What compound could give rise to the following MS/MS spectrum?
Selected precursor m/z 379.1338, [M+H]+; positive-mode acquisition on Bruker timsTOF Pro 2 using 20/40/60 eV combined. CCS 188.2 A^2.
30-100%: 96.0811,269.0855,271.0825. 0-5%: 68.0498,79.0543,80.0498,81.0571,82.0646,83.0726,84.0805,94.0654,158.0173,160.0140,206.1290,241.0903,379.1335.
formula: C18H20ClFN4O2
smiles: O=C(CN1CCCCC1c1noc(C2CC2)n1)Nc1cc(Cl)ccc1F
